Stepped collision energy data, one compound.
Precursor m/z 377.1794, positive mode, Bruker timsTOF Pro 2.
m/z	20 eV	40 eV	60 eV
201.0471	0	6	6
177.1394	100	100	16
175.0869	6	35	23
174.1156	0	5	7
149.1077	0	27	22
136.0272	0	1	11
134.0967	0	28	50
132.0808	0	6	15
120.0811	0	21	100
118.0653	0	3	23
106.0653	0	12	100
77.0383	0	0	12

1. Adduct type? [M+H]+
2. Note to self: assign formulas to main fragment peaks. 175.0869 C10H11N2O+, 149.1077 C9H13N2+, 136.0272 C6H4N2O2+, 134.0967 C9H12N+, 132.0808 C9H10N+, 120.0811 C8H10N+, 118.0653 C8H8N+, 106.0653 C7H8N+
3. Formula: C19H22F2N4O2
4. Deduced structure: O=C(Nc1cccnc1OCC(F)F)N1CCCN(c2ccccc2)CC1
